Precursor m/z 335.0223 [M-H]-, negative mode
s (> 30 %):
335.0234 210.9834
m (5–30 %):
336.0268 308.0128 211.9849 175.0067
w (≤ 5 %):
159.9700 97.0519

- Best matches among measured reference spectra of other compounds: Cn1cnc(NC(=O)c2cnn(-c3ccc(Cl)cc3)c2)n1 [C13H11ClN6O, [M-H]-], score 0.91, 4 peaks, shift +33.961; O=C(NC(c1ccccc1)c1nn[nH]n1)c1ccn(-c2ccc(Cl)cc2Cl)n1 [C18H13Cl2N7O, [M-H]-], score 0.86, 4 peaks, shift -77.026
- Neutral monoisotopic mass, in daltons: 336.0293
- Formula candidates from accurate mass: C13H10Cl2N6O (+0.8 ppm), C14H7F3N4OS (+0.9 ppm), C11H8N6O5S (+5.6 ppm); 115 CHNOPSFCl formulas within 10 ppm
- Determine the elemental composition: C13H10Cl2N6O
- Which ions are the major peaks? 210.9834 C9H5Cl2N2-, 175.0067 C9H4ClN2-
- 2D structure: Cn1ncnc1NC(=O)c1cnn(-c2ccc(Cl)cc2Cl)c1
- State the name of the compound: 1-(2,4-dichlorophenyl)-N-(1-methyl-1H-1,2,4-triazol-5-yl)-1H-pyrazole-4-carboxamide
- Instrument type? Bruker timsTOF Pro 2
- Collision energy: 20 eV
- CCS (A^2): 180.8
